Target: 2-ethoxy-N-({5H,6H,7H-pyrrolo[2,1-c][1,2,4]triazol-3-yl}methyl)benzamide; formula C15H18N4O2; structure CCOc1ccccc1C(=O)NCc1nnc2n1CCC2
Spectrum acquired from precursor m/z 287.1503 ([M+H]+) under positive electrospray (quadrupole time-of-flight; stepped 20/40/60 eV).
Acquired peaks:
LARGE (above 30% of base peak): 121.029,121.066,149.060,287.151
MEDIUM (5-30%): 65.039,77.039,91.055,93.034,93.071,103.055,131.050
SMALL (below 5%): 110.072,137.083
CCS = 169.2
